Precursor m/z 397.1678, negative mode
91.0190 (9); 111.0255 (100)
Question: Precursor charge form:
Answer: [M-H]-
Question: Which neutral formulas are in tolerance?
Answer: C14H31N4O5PS (-0.5 ppm), C21H23FN4O3 (-0.9 ppm), C18H30ClF3N2S (-4.9 ppm), C14H26N10S2 (-8.2 ppm), C12H19F5N10 (+9.2 ppm); 105 CHNOPSFCl formulas within 10 ppm
Question: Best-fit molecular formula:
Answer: C21H23FN4O3
Question: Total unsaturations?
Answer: 12
Question: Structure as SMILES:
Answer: Cc1c(C)n(CC2CCCO2)c2ncnc(NC(=O)COc3ccccc3F)c12
Question: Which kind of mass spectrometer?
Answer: Bruker timsTOF Pro 2
Question: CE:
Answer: 60 eV
Question: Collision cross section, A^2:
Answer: 199.8
